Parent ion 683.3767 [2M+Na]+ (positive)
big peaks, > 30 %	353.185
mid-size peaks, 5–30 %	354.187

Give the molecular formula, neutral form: C19H26N2O3. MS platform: Bruker timsTOF Pro 2. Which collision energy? 60 eV. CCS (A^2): 258.9.
